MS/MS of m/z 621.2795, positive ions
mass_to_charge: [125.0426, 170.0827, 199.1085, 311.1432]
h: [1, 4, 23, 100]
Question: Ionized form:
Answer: [2M+H]+
Question: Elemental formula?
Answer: C15H22N2O3S
Question: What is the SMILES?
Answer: CCc1ccc(CNC(=O)NC2CCC(C(=O)OC)C2)s1
Question: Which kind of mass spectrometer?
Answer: Bruker timsTOF Pro 2
Question: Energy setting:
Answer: 20 eV
Question: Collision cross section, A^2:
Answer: 253.4
